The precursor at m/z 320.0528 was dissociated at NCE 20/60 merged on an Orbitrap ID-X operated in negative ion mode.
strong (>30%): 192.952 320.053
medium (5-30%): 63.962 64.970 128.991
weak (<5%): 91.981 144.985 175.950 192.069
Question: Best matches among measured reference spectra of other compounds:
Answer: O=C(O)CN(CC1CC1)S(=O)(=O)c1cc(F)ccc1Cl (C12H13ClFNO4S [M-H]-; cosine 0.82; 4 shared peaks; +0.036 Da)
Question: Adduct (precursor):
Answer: [M-H]-
Question: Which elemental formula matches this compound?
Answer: C13H17ClFNO3S
Question: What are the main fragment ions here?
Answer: 128.991 C6H3ClF-; 64.970 HO2S-; 63.962 O2S-
Question: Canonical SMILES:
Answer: c1(Cl)cc(S(=O)(=O)NCC2(C)CCOCC2)ccc1F
Question: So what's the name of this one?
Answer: 3-CHLORO-4-FLUORO-N-[(4-METHYLOXAN-4-YL)METHYL]BENZENE-1-SULFONAMIDE
